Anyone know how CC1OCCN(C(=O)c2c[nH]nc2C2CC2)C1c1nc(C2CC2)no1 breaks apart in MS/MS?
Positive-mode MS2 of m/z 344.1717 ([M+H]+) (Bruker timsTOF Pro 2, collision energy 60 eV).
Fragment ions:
# m/z,RelativeIntensity,annotation
80.0496,100,C5H6N+
107.0606,91,C6H7N2+
135.0560,26,C7H7N2O+
108.0449,7,C6H6NO+
92.0369,4,C5H4N2+
90.0340,3,C6H4N+
109.0404,3,C5H5N2O+
100.0763,2,C5H10NO+
78.0338,2,C5H4N+
77.0391,2,
CCS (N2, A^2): 182.6
